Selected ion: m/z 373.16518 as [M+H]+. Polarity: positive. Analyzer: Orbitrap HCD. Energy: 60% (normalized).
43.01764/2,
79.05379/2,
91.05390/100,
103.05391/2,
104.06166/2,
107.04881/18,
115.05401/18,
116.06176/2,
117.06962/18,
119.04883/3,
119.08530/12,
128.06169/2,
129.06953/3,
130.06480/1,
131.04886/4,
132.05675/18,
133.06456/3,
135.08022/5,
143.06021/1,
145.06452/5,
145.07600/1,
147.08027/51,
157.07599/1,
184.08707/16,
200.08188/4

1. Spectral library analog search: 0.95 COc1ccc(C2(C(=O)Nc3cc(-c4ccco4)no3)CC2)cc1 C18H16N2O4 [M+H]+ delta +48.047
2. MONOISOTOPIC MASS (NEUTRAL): 372.1586
3. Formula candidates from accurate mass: C12H26F2N6OS2 (+0.4 ppm), C12H26FN4O6P (+1.4 ppm), C14H21F5N4O2 (-1.5 ppm), C22H20N4O2 (-1.9 ppm), C13H22FN8O2P (-2.2 ppm); 41 CHNOPSFCl formulas within 5 ppm
4. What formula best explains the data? C22H20N4O2
5. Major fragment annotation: 147.08027 C10H11O+; 107.04881 C7H7O+; 91.05390 C7H7+
6. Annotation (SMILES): n1ccc(-c2cccc(-c3noc(C4(c5ccc(OC)cc5)CC4)n3)c2)n1C
